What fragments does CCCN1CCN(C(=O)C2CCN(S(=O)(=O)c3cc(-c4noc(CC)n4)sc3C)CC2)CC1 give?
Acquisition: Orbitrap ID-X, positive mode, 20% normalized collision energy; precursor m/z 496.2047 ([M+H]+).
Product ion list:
Abundant (>30%): 496.2040 [C22H34N5O4S2+]
Less abundant (5-30%): 368.0729 [C15H18N3O4S2+], 340.0773 [C14H18N3O3S2+], 129.1378
Low abundance (<5%): 302.1532 [C13H24N3O3S+]
